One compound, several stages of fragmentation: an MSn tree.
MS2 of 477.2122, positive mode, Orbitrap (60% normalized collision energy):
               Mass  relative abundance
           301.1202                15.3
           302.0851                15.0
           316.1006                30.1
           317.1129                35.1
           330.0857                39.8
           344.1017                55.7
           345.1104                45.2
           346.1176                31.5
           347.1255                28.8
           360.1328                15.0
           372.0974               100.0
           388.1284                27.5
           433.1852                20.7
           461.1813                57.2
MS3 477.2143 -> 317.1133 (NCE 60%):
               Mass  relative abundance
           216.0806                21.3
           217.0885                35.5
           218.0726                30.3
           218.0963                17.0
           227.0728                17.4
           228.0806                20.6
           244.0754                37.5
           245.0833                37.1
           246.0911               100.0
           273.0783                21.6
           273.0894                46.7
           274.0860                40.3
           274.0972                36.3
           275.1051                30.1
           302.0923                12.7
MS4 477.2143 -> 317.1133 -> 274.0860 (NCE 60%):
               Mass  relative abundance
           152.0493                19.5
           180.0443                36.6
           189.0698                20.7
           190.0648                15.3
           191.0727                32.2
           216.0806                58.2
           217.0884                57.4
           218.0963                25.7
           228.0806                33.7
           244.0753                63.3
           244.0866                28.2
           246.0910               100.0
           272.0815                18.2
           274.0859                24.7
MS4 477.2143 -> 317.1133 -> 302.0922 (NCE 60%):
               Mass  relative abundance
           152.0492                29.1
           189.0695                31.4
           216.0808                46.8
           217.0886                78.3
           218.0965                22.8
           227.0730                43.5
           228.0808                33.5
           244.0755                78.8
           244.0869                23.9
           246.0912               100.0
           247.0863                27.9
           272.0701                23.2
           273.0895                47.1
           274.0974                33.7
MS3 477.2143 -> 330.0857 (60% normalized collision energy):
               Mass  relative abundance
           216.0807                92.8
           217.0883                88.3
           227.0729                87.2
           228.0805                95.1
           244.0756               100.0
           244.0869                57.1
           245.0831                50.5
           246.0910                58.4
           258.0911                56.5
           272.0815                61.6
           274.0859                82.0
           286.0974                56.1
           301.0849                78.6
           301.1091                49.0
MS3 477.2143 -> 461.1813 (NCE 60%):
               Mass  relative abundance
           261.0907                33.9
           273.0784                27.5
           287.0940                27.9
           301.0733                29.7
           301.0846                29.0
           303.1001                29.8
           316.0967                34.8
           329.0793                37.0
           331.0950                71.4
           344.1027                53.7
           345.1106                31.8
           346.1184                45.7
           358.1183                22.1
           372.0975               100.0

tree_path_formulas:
C26H29N4O5+ -(CH4)-> C25H25N4O5+
Adduct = [M+H]+
Formula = C26H28N4O5
Smiles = COCCCNC(=O)c1cc(-c2ccc(OC)c(OC)c2)nc2n[nH]c(-c3ccc(OC)cc3)c12
